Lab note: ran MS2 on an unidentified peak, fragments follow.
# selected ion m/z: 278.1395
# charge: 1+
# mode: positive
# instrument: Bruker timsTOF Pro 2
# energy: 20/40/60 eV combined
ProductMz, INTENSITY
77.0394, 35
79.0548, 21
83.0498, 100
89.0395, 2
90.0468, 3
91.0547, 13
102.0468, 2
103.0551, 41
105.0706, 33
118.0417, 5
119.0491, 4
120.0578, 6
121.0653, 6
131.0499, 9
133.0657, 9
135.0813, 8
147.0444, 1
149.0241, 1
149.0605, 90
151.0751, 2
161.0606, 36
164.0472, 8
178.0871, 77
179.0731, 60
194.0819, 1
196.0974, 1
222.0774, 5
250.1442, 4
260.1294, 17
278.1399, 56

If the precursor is [M+H]+, then M = 278.1395 - 1.0073 = 277.1322 Da.
Candidate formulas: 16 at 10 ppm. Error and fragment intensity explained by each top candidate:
C15H19NO4 +2.9 ppm, 89%
C13H16FN5O -6.0 ppm, 60%
C9H20N5O3P +6.7 ppm, 61%
C8H16FN7O3 +8.5 ppm, 79%
Fragment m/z 222.0774 (C11H12NO4+) is derivable from C15H19NO4 only; C8H16FN7O3 lacks the atoms for it.
In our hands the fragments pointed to C15H19NO4: +2.9 ppm, RDBE 7.
Assigned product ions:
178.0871 C10H12NO2+, loss of C5H8O2
161.0606 C10H9O2+, loss of C5H11NO2
149.0605 C9H9O2+, loss of C6H11NO2
103.0551 C8H7+, loss of C7H13NO4
83.0498 C5H7O+, loss of C10H13NO3
Rough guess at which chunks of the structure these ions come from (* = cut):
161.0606 *CCc1ccc(C(*)=O)cc1OC
83.0498 *C(=O)C1(C)CC1
The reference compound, COc1cc(C(=O)O)ccc1CCNC(=O)C1(C)CC1, has the formula C15H19NO4.
